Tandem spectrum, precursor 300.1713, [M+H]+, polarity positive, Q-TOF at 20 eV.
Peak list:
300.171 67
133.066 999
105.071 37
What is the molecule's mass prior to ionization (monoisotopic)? 299.1634
Neutral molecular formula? C17H21N3O2
Translate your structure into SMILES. Cc1ccc(C)c(C(=O)N2CCC(c3nc(C)no3)CC2)c1
Name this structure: 1-(2,5-dimethylbenzoyl)-4-(3-methyl-1,2,4-oxadiazol-5-yl)piperidine
